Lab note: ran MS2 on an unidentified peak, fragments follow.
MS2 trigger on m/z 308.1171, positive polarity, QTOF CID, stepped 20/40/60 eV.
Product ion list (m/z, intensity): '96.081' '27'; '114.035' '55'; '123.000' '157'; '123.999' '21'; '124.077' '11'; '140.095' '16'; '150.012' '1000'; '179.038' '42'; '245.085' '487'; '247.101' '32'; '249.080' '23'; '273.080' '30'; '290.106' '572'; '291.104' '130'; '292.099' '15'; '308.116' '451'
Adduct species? [M+H]+
Deduce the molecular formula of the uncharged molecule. C15H18ClN3O2
Inferred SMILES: N#Cc1ccc(CN2CCCC(O)(CC(N)=O)C2)c(Cl)c1
